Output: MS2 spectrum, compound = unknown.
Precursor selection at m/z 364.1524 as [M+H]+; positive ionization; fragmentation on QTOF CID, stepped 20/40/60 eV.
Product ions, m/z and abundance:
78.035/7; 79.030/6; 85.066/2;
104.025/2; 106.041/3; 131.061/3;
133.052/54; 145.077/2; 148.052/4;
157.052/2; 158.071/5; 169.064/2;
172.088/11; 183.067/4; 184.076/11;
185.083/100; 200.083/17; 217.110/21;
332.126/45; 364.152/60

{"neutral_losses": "CH4O (methanol) to 332.126", "formula": "C18H17N7O2", "groups": "methoxy, nitrile, pyridine, piperidine", "smiles": "COC1(c2nc(-c3ccccn3)no2)CCN(c2nccnc2C#N)CC1"}
